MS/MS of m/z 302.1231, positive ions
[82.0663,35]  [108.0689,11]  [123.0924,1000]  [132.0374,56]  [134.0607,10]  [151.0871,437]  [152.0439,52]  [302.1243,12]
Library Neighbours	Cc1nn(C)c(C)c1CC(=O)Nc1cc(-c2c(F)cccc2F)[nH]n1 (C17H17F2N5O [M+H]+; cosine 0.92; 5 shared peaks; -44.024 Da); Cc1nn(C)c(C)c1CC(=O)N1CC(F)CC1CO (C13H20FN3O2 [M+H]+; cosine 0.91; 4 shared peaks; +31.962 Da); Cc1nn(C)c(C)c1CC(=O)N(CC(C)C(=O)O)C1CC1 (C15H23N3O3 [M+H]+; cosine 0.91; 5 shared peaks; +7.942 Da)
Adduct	[M+H]+
Formula	C12H14F3N5O
Smiles	Cc1nn(C)c(C)c1CC(=O)Nc1cc(C(F)(F)F)n[nH]1
Instrument	Bruker timsTOF Pro 2
Collision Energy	40 eV
Ccs	172.6
